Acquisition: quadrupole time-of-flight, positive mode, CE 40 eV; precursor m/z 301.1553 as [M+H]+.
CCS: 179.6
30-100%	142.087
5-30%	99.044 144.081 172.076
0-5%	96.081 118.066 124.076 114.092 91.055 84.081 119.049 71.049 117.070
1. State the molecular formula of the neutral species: C17H20N2O3
2. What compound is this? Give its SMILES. c1(-c2ccc(C)cc2)cc(CN2CCCC(C(=O)O)C2)on1
